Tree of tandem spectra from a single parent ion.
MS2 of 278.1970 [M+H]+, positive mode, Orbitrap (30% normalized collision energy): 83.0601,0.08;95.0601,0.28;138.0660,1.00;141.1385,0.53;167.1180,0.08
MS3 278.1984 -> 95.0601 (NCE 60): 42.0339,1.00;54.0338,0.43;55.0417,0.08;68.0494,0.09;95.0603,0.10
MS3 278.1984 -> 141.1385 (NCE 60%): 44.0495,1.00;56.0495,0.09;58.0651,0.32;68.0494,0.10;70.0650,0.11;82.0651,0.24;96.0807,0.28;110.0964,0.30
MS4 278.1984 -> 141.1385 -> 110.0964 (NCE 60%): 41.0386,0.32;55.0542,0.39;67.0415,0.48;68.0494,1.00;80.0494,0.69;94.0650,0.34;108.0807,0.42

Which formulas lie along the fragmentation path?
C14H24N5O+ -(C9H17N3O)-> C5H7N2+
C14H24N5O+ -(C6H7N3O)-> C8H17N2+ -(CH5N)-> C7H12N+
Q: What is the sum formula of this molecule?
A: C14H23N5O
Q: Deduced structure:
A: CN1CC2CCCN(C(=O)NCc3cncn3C)C2C1
